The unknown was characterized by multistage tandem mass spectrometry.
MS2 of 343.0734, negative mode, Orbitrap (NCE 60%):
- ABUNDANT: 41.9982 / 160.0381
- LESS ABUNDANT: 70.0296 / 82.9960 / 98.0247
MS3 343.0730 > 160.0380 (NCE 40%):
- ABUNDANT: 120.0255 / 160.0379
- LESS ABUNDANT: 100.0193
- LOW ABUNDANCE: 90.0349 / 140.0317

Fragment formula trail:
C15H14F3N2O2S- -(C8H9NO2S)-> C7H5F3N-
ADDUCT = [M-H]-
FORMULA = C15H15F3N2O2S
SMILES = CC(O)(CNC(=O)Nc1cccc(C(F)(F)F)c1)c1cccs1
